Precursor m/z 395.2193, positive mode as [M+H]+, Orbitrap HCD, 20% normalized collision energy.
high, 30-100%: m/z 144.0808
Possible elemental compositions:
C21H26N6O2 (+0.8 ppm), C18H35FN2O2S2 (-1.0 ppm), C13H27F5N6O2 (+1.2 ppm), C13H30N8O4S (+2.4 ppm), C19H36FO3PS (+3.4 ppm); 34 CHNOPSFCl formulas within 5 ppm
Molecular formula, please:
C21H26N6O2
Assign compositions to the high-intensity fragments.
144.0808 C10H10N+
Substructures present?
amide; secondary amine; benzene ring; indole; piperidine; pyrimidine
Title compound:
Quisinostat
2D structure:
Cn1cc(CNCC2CCN(c3ncc(C(=O)NO)cn3)CC2)c2ccccc21
